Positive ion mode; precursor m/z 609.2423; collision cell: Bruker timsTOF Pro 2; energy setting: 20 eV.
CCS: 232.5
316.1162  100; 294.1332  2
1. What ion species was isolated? [2M+Na]+
2. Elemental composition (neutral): C15H19NO5
